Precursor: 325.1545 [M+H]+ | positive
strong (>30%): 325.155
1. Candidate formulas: C19H20N2O3 (-0.5 ppm), C12H26ClN4O2P (-3.0 ppm), C14H20F4N2O2 (+3.5 ppm), C14H29ClN2S2 (+3.6 ppm); 21 CHNOPSFCl formulas within 5 ppm
2. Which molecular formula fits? C19H20N2O3
3. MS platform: Orbitrap ID-X
4. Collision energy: 20% (normalized)
